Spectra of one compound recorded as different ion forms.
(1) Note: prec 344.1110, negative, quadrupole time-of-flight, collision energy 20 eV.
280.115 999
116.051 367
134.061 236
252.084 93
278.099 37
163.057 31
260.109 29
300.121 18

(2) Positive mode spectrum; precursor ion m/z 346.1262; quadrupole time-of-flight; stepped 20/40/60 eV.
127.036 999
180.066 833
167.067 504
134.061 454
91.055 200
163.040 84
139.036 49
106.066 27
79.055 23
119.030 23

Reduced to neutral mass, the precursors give 345.1183 from 344.1110 as [M-H]-; 345.1189 from 346.1262 as [M+H]+.
Which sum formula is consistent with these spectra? C19H17F2NO3. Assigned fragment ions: from the [M+H]+ precursor, 180.066 C9H10NO3+, 167.067 C10H9F2+, 163.040 C9H7O3+, 127.036 C7H5F2+, 91.055 C7H7+. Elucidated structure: O=C(O)Cc1cccc(C(=O)NC2(c3c(F)cccc3F)CCC2)c1.
